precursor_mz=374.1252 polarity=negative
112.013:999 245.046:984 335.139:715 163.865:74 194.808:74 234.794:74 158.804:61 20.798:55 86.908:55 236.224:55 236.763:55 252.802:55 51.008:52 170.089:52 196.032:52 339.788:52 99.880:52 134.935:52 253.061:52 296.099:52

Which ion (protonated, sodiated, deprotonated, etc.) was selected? [M-H]-. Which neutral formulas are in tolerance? C17H23F2NO4S (+2.4 ppm), C18H14FN9 (-8.4 ppm), C13H25F3N3O2PS (-8.6 ppm), C15H17N7O5 (+9.0 ppm); 96 CHNOPSFCl formulas within 10 ppm. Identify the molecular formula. C17H23F2NO4S. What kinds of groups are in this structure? amide, sulfone, alcohol, benzene ring, aryl fluoride. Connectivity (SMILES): CCC(O)CCNC(=O)c1c(F)ccc(S(=O)(=O)C2CCCC2)c1F. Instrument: Bruker timsTOF Pro 2. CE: 40 eV. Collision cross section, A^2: 200.3.
